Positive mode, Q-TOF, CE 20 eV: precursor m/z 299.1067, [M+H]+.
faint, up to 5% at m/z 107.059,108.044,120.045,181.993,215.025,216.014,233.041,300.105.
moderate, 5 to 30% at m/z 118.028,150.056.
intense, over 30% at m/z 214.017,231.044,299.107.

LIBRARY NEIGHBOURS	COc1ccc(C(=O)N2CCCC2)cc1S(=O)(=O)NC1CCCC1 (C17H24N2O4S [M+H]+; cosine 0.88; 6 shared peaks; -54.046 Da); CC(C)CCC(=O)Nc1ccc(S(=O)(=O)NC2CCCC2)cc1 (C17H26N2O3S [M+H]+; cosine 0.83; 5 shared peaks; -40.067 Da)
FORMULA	C13H18N2O4S
FRAGMENTS	231.044 C8H11N2O4S+, 214.017 C8H8NO4S+, 150.056 C8H8NO2+, 118.028 C7H4NO+
NAME	3-(cyclopentylsulfamoyl)-N-methoxybenzamide
SMILES	C(=O)(NOC)c1cccc(S(=O)(=O)NC2CCCC2)c1
